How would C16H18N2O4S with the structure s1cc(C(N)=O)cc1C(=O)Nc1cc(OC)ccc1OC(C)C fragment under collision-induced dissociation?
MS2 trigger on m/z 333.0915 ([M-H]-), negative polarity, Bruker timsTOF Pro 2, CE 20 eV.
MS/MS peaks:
STRONG [> 30 %] at m/z 126.0021 / 333.0923.
MEDIUM [5–30 %] at m/z 275.0130 / 290.0363 / 291.0455.
WEAK [≤ 5 %] at m/z 164.0344 / 290.0877.
